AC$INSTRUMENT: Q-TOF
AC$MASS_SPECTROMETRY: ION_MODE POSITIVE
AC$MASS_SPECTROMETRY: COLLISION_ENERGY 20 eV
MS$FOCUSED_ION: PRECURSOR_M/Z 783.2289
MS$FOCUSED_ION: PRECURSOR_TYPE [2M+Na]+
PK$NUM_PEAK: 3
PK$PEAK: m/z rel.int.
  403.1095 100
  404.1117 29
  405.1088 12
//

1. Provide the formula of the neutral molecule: C21H20N2O3S
